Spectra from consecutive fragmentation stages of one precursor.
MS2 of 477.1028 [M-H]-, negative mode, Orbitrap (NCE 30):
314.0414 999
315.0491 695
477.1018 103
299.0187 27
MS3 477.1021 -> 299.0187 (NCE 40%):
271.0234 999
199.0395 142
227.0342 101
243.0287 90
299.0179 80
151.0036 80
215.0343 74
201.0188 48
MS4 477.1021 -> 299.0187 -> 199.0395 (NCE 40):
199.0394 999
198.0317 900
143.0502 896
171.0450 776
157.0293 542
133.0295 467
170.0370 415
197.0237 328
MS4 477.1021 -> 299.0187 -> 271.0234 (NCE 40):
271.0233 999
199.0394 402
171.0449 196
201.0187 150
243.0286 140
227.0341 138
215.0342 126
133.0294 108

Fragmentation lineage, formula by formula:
C22H21O12- -(C7H14O5)-> C15H7O7- -(CO)-> C14H7O6-
1. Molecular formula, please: C22H22O12
2. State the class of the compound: Phenylpropanoids and polyketides > Flavonoids > Flavonoid glycosides
3. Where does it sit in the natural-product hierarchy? Shikimates and Phenylpropanoids; Flavonoids; Flavonols
4. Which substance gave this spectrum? Rhamnetin 3-O-
5. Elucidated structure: COc1cc(O)c2c(=O)c(OC3OC(CO)C(O)C(O)C3O)c(-c3ccc(O)c(O)c3)oc2c1
